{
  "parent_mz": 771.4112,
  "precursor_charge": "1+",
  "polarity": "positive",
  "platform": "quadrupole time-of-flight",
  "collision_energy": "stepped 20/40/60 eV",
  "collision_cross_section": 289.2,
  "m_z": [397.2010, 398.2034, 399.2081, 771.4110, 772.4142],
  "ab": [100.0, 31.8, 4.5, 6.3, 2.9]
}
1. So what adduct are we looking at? [2M+Na]+
2. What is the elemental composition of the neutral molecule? C23H26N4O
